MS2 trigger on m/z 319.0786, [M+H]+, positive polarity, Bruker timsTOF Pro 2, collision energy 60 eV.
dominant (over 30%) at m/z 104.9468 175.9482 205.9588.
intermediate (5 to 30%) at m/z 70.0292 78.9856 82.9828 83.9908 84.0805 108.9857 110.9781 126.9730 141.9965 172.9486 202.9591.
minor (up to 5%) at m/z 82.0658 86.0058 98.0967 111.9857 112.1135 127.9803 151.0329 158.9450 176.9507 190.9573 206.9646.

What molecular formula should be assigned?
C12H18N2O4S2
Name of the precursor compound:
methyl 4-[(2-ethyl-3-methylpyrrolidin-1-yl)sulfonyl]-1,2-thiazole-3-carboxylate
Any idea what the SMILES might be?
CC1CCN(S(=O)(=O)c2csnc2C(=O)OC)C1CC
